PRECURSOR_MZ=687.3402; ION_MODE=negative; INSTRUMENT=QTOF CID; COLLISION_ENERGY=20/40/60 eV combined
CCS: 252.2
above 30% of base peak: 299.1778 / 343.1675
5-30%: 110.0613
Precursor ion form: [2M-H]-
Which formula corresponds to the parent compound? C19H24N2O4
Major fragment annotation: 343.1675 C19H23N2O4-; 299.1778 C18H23N2O2-; 110.0613 C6H8NO-
Predicted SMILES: C1CN(C(=O)C(C)(C)c2ccccc2)CCN1C(=O)C1(C(=O)O)CC1
